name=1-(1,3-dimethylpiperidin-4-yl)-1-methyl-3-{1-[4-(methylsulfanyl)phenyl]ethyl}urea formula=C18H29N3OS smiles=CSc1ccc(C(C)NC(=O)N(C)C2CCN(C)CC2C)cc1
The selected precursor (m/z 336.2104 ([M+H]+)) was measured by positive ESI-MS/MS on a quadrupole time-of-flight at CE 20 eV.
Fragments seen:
30-100% at m/z 143.155 [C8H19N2+]; 112.112 [C7H14N+].
5-30% at m/z 336.211 [C18H30N3OS+]; 151.058 [C9H11S+].
